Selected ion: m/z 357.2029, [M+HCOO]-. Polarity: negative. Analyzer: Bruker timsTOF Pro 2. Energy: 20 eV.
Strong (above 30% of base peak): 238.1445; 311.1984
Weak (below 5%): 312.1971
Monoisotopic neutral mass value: 312.2049. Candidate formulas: C16H28N2O4 (-0.7 ppm), C17H29FN2S (+3.7 ppm), C16H31ClF2O (+5.0 ppm), C14H27F3N2O2 (+7.2 ppm), C14H25FN6O (-8.6 ppm); 17 CHNOPSFCl formulas within 10 ppm. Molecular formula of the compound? C16H28N2O4. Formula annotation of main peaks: 311.1984 C16H27N2O4-; 238.1445 C13H20NO3-. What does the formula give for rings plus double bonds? 4. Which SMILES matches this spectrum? CNC(=O)CC1(O)CCCN(C(=O)COCC2CCCC2)C1. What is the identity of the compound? 2-{1-[2-(cyclopentylmethoxy)acetyl]-3-hydroxypiperidin-3-yl}-N-methylacetamide.
